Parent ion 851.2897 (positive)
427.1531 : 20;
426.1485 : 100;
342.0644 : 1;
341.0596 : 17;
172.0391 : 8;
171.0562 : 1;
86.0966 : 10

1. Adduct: [2M+H]+
2. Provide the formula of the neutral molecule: C22H23N3O4S
3. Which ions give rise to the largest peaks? 426.1485 C22H24N3O4S+; 172.0391 C10H6NO2+; 86.0966 C5H12N+
4. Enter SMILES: O=C(NCc1ccccc1S(=O)(=O)N1CCCCC1)c1cc(O)nc2ccccc12
5. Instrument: Bruker timsTOF Pro 2
6. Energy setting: 40 eV
7. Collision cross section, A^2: 279.3
